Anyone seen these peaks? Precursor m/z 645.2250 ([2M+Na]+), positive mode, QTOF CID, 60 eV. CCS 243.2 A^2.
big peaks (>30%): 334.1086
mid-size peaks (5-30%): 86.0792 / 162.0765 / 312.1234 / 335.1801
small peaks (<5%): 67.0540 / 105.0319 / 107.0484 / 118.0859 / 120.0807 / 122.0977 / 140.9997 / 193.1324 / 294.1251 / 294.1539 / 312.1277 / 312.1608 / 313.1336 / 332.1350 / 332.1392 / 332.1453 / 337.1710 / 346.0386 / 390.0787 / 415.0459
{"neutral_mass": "311.1182", "formula": "C16H14FN5O", "smiles": "n1ccccc1-c1nnc(NC(=O)CCc2ccccc2F)[nH]1"}
